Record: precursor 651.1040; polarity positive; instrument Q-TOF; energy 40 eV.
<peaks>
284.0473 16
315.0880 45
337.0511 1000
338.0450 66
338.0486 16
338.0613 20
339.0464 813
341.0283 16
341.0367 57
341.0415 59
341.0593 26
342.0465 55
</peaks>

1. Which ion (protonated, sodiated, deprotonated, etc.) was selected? [2M+Na]+
2. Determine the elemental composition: C14H16Cl2N2O2
